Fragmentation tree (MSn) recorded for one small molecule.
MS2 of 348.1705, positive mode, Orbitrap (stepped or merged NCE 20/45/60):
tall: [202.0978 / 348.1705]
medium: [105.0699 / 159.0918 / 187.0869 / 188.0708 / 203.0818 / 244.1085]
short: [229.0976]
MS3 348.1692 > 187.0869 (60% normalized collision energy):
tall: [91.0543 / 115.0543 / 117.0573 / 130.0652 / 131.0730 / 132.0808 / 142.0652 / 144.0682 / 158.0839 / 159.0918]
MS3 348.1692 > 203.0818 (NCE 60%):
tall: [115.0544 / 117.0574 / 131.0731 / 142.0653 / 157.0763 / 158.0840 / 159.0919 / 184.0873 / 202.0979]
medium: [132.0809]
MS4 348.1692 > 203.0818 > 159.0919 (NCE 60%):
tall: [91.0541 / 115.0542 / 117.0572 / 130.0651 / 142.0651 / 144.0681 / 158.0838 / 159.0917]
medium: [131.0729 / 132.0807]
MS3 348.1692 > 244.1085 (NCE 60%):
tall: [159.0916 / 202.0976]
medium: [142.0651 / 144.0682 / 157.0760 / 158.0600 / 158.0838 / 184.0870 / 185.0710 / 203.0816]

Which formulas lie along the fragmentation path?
C21H22N3O2+ -(C10H11NO)-> C11H11N2O+
C21H22N3O2+ -(C8H8)-> C13H14N3O2+
adduct: [M+H]+
formula: C21H21N3O2
name: 7-ACETAMIDO-2-METHYL-N-(1-PHENYLETHYL)QUINOLINE-5-CARBOXAMIDE
smiles: CC(=O)Nc1cc(C(=O)NC(C)c2ccccc2)c2ccc(C)nc2c1
